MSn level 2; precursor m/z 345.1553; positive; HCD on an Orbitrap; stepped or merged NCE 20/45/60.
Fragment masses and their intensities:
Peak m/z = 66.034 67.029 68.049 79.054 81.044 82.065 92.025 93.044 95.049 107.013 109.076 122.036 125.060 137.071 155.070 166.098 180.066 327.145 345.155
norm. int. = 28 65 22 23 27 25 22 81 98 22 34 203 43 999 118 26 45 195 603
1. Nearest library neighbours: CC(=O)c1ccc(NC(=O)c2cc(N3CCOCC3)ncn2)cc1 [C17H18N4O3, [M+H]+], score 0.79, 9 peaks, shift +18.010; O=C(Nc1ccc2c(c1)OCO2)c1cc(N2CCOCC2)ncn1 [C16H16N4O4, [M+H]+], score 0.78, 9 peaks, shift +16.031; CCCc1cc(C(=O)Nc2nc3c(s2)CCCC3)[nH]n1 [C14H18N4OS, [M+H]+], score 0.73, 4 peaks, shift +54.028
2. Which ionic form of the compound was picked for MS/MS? [M+H]+
3. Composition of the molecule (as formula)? C17H20N4O4
4. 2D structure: COc1cc(NC(=O)c2cc(N3CCOCC3)ncn2)cc(OC)c1
